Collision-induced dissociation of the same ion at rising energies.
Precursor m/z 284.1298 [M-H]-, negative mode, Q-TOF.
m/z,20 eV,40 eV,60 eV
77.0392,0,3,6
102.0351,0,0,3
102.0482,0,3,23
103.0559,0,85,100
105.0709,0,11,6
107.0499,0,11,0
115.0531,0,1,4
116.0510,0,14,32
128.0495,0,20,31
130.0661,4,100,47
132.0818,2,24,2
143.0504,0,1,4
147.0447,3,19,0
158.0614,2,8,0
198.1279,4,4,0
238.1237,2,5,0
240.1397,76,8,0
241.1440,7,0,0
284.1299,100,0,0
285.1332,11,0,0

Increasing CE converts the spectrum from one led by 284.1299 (C17H18NO3-) to one led by 103.0559 (C8H7-).
1. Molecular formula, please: C17H19NO3
2. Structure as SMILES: C1(C(=O)N2CCc3cccc(C(=O)O)c3C2)CC=CCC1
